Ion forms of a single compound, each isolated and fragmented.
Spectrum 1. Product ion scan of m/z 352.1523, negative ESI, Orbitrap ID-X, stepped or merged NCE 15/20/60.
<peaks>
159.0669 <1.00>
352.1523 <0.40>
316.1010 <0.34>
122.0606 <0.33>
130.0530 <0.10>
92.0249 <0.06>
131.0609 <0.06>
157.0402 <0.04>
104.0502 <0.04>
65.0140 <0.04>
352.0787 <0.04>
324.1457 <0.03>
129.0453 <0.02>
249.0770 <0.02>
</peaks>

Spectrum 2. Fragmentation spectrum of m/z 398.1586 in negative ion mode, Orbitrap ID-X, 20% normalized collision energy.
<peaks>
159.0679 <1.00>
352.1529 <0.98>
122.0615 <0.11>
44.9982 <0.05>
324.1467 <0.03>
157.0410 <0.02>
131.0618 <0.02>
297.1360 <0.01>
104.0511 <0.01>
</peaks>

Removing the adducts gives 353.1596 from 352.1523 as [M-H]-, 353.1604 from 398.1586 as [M+HCOO]-.
Formula: C17H19N7O2
Top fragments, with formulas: from the [M+HCOO]- precursor, 352.1529 C17H18N7O2-; 159.0679 C8H7N4-; 122.0615 C7H8NO-
Deduced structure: O=C(Cc1ccc(-n2cnnn2)cc1)Nc1cnn(CC2CCCO2)c1
